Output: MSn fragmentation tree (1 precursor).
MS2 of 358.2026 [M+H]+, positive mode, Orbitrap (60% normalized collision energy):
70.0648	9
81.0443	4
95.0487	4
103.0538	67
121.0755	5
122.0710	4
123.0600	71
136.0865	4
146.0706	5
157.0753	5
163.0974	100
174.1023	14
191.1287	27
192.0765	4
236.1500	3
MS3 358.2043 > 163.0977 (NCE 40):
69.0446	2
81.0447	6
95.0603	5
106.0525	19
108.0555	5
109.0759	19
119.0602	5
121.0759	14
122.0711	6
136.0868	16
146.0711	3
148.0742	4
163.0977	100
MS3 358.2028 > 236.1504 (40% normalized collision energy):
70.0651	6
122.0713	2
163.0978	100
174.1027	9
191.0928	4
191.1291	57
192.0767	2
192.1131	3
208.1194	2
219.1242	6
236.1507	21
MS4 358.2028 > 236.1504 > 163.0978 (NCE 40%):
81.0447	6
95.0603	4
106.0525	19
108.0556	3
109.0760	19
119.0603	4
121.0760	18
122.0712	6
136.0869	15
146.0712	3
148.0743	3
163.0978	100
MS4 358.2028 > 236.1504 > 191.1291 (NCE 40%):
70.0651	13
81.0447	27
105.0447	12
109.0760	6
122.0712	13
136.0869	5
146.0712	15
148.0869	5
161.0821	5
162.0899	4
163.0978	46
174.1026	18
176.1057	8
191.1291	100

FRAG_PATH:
C19H25FN5O+ -(C11H14FNO)-> C8H11N4+
C19H25FN5O+ -(C8H7F)-> C11H18N5O+ -(C3H7NO)-> C8H11N4+
C19H25FN5O+ -(C8H7F)-> C11H18N5O+ -(CH3NO)-> C10H15N4+
1. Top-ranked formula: C19H24FN5O
2. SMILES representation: Cc1nc(C(N)=O)nc(N2CCC(NC(C)c3ccccc3F)C2)c1C
